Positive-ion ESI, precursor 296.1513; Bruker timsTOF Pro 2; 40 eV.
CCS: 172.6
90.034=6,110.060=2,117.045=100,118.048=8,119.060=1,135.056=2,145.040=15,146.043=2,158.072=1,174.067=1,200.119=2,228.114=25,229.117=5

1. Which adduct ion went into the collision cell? [M+H]+
2. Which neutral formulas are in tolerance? C13H18FN5O2 (-1.5 ppm), C16H17N5O (+2.4 ppm), C8H21N7O3S (+4.6 ppm), C10H19F2N5O3 (-5.3 ppm); 21 CHNOPSFCl formulas within 10 ppm
3. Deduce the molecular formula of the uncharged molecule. C16H17N5O
4. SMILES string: Cc1nc(C(=O)N2CCCC2Cn2cccn2)ccc1C#N
5. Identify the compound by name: 2-methyl-6-{2-[(1H-pyrazol-1-yl)methyl]pyrrolidine-1-carbonyl}pyridine-3-carbonitrile
